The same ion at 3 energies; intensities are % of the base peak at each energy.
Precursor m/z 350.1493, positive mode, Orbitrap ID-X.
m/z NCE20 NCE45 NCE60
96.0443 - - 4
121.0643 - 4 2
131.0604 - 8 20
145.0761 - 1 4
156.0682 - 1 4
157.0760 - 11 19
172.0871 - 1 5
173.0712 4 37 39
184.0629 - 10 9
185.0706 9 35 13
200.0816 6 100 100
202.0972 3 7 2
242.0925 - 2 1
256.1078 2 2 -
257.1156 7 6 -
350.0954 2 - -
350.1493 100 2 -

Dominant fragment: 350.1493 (C20H20N3O3+) at low energy, 200.0816 (C11H10N3O+) at high energy.
{"adduct": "[M+H]+", "fragments": "200.0816 C11H10N3O+, 185.0706 C11H9N2O+, 173.0712 C10H9N2O+, 157.0760 C10H9N2+, 131.0604 C8H7N2+", "formula": "C20H19N3O3", "smiles": "CC(Oc1ccccc1)C(=O)N1CCc2nc3ccccn3c(=O)c2C1"}
